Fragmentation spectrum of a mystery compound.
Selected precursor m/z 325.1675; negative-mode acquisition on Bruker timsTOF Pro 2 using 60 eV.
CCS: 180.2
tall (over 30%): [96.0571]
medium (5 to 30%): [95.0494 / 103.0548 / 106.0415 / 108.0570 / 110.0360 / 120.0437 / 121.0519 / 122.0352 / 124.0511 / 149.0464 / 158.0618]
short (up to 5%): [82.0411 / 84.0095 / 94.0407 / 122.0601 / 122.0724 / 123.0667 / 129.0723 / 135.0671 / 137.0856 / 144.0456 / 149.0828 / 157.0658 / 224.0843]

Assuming [M-H]-, what neutral mass results? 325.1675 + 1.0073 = 326.1748 Da.
Searched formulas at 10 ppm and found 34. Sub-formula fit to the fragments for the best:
C18H22N4O2 +1.5 ppm, 100%
C15H23FN4O3 -2.0 ppm, 100%
C11H19FN10O +6.3 ppm, 100%
C14H18N10 +9.8 ppm, 99%
Candidate C18H22N4O2 preferred (+1.5 ppm, RDBE 10); candidates such as C15H23FN4O3 achieve the same coverage only with more heteroatom kinds.
Product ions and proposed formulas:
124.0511 C5H6N3O-, loss of C13H15NO
122.0352 C5H4N3O-, loss of C13H17NO
121.0519 C5H5N4-, loss of C13H16O2
108.0570 C5H6N3-, loss of C13H15NO2
96.0571 C4H6N3-, loss of C14H15NO2
Structural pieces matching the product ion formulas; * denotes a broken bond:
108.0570 *CC(*)c1nc(C)n[nH]1
96.0571 *C(*)c1nc(C)n[nH]1
Answer: 2-(3-methyl-1H-1,2,4-triazol-5-yl)-4-[2-(1-methylcyclopropyl)benzoyl]morpholine; C18H22N4O2; Cc1n[nH]c(C2CN(C(=O)c3ccccc3C3(C)CC3)CCO2)n1
